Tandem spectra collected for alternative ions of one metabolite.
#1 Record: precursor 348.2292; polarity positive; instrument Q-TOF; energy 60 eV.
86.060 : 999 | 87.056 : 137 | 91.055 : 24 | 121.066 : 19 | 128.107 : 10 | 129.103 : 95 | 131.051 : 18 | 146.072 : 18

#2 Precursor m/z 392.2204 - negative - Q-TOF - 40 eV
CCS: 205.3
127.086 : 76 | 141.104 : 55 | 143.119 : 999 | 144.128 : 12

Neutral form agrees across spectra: 347.2219 from 348.2292 as [M+H]+; 347.2222 from 392.2204 as [M+HCOO]-.
Chemical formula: C19H29N3O3. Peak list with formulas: from the [M+HCOO]- precursor, 143.119 C7H15N2O-, 141.104 C7H13N2O-, 127.086 C6H11N2O-. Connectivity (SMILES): C(CNC(C)=O)N(C(=O)NC1CC(c2cccc(OC)c2)C1)C(C)C.
